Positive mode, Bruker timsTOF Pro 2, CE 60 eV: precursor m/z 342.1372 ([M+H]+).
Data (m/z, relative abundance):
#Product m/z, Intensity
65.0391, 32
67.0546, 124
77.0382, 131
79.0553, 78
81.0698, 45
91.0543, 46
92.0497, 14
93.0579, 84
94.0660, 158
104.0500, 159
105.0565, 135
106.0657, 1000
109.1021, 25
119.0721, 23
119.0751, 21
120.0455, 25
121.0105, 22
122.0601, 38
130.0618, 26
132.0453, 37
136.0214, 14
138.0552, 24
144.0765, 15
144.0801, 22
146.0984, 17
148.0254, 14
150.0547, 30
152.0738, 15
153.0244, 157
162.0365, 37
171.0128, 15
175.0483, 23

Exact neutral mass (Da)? 341.1297. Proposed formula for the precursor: C16H24NO5S+. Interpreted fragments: 153.0244 C7H7NOS+; 106.0657 C7H8N+; 104.0500 C7H6N+; 94.0660 C6H8N+; 77.0382 C6H5+. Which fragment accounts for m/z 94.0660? C6H8N+. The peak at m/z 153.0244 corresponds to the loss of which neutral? C9H17O4. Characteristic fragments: 91.0543 = benzyl/tropylium; 77.0382 = phenyl. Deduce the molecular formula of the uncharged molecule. C16H23NO5S. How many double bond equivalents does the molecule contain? 6. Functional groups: carboxylic acid, aniline nitrogen, sulfonamide, benzene ring. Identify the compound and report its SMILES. CC1(C)CCCC(CS(=O)(=O)Nc2ccc(CC(=O)O)cc2)O1.
